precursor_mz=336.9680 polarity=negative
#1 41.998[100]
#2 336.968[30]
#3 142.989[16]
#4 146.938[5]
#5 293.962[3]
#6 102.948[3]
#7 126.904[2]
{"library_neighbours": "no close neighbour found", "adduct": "[M-H]-", "neutral_mass": "337.9764", "formula": "C9H11IN2O4", "fragments": "41.998 CNO-", "groups": "alcohol, pyrimidine", "smiles": "O=c1[nH]c(=O)n(C2CCC(CO)O2)cc1I", "instrument": "Orbitrap ID-X", "collision_energy": "merged NCE 20/30/60"}
